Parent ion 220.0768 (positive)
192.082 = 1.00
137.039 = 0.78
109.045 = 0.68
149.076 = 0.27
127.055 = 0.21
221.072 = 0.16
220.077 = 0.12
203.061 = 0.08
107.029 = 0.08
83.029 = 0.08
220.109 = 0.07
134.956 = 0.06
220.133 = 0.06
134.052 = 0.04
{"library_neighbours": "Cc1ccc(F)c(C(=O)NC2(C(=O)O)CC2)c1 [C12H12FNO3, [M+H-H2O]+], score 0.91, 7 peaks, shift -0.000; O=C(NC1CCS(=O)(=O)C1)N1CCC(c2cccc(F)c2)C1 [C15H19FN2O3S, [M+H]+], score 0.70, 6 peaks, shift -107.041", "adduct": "[M+H-H2O]+", "neutral_mass": "237.0801", "formula": "C12H12FNO3", "precursor_ion": "C12H11FNO2+", "diagnostic_ions": "109.045 = fluorobenzyl", "smiles": "Cc1cc(F)cc(C(=O)NC2(C(=O)O)CC2)c1", "instrument": "Orbitrap ID-X", "collision_energy": "NCE 20/30/60 merged"}
